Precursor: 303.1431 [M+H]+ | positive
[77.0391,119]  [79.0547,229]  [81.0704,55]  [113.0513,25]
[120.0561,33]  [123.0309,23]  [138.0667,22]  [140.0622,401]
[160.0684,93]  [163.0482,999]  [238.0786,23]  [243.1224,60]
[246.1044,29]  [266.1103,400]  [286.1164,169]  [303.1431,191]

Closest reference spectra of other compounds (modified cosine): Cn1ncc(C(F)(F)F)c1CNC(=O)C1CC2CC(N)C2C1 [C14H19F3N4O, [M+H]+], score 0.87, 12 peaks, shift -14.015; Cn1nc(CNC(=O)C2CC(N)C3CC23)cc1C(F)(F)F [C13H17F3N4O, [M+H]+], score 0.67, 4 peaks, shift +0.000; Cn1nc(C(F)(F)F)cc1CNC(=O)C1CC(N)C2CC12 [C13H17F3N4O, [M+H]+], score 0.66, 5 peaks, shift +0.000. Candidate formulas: C13H17F3N4O (+1.3 ppm), C12H24F2O4S (-1.7 ppm), C13H20F2N4S (-6.1 ppm); 33 CHNOPSFCl formulas within 10 ppm. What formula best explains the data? C13H17F3N4O. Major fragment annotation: 286.1164 C13H15F3N3O+, 266.1103 C13H14F2N3O+, 243.1224 C13H15N4O+, 163.0482 C6H6F3N2+, 160.0684 C6H8F2N3+, 140.0622 C6H7FN3+, 79.0547 C6H7+, 77.0391 C6H5+. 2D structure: Cn1ncc(C(F)(F)F)c1CNC(=O)C1CC(N)C2CC12. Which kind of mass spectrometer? Bruker timsTOF Pro 2. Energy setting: 20/40/60 eV combined. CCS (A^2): 168.4.
